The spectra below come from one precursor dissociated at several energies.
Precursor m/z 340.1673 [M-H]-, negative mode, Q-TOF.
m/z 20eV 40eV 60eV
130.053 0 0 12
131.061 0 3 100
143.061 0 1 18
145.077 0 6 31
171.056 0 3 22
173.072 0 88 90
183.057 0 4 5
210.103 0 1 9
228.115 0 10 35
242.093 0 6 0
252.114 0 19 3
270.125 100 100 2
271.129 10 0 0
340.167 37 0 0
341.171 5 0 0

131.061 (C8H7N2-) becomes the base peak at high energy, while 270.125 (C15H16N3O2-) holds that role at low energy.
1. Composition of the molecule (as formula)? C19H23N3O3
2. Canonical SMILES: CCCC(=O)N1CCCC1C(=O)Nc1cccc(-c2ncco2)c1C
